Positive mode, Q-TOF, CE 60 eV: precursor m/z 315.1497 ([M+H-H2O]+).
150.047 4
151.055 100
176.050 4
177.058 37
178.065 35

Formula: C21H20N2O2
Groups: amide; alcohol; nitrile; benzene ring; pyrrolidine
Smiles: N#Cc1ccccc1-c1ccccc1C(=O)N1CCC(O)(C2CC2)C1
